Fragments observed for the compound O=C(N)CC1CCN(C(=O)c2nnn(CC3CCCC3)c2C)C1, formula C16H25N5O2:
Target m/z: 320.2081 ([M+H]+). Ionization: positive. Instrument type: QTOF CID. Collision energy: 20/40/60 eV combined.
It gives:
- (83.0866 132)
- (112.0766 98)
- (164.1078 100)
- (166.1231 366)
- (264.2076 113)
- (292.2023 144)
- (303.1825 238)
- (320.2084 999)
